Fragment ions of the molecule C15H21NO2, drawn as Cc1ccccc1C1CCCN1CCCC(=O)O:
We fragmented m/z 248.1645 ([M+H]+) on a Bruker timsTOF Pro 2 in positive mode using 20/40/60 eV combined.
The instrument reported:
Product m/z | rel_int
---: | ---:
91.055 | 131
105.071 | 340
115.055 | 200
117.071 | 150
129.071 | 186
130.079 | 242
145.102 | 777
248.165 | 999
CCS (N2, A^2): 154.3
